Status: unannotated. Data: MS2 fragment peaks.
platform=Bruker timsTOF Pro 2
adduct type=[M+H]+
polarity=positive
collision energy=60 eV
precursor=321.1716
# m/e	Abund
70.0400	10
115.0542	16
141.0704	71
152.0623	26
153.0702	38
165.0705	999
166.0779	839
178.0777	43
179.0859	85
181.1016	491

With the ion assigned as [M+H]+, the free molecule has mass 321.1716 - 1.0073 = 320.1643.
Elemental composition C19H20N4O (+1.9 ppm, RDBE 12), picked from 30 formulas within 10 ppm.
What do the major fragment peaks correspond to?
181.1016 C14H13+, loss of C5H8N4O
179.0859 C14H11+, loss of C5H10N4O
178.0777 C14H10+, loss of C5H11N4O
166.0779 C13H10+, loss of C6H11N4O
165.0705 C13H9+, loss of C6H12N4O
153.0702 C12H9+, loss of C7H12N4O
These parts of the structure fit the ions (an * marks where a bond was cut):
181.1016 *Cc1cccc(-c2cccc(C)c2)c1
179.0859 *Cc1cccc(-c2cccc(C)c2)c1
166.0779 *c1cccc(-c2cccc(C)c2)c1
165.0705 *c1cccc(-c2cccc(C)c2)c1
Everything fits c1(-c2cccc(CNC(=O)CCn3cncn3)c2)cccc(C)c1, a C19H20N4O molecule.
